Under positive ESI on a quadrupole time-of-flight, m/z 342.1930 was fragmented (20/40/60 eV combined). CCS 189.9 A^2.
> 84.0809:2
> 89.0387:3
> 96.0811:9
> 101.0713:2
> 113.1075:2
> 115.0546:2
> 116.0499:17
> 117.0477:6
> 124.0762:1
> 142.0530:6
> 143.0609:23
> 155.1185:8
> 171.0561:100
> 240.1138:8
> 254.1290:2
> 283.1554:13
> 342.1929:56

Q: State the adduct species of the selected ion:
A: [M+H]+
Q: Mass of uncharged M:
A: 341.1852
Q: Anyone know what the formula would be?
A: C18H23N5O2
Q: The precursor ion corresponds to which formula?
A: C18H24N5O2+
Q: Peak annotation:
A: 283.1554 C16H19N4O+; 240.1138 C14H14N3O+; 171.0561 C10H7N2O+; 155.1185 C8H15N2O+; 143.0609 C9H7N2+; 142.0530 C9H6N2+; 116.0499 C8H6N+; 96.0811 C6H10N+
Q: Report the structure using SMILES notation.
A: CNC(=O)CN1CCC(NC(=O)c2ccc(-n3cccn3)cc2)CC1
